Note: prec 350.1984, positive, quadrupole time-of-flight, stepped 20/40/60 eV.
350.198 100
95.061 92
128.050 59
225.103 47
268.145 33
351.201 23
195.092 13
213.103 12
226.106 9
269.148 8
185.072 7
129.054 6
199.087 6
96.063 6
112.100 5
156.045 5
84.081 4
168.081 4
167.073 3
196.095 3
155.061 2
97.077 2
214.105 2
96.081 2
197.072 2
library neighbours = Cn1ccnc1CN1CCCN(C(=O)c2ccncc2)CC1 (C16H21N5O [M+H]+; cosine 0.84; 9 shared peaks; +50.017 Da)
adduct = [M+H]+
formula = C20H23N5O
precursor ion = C20H24N5O+
fragments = 268.145 C16H18N3O+, 225.103 C14H13N2O+, 195.092 C13H11N2+, 128.050 C9H6N+, 95.061 C5H7N2+
smiles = Cn1ccnc1CN1CCCN(C(=O)c2ccc3ccccc3n2)CC1
name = 2-{4-[(1-methyl-1H-imidazol-2-yl)methyl]-1,4-diazepane-1-carbonyl}quinoline
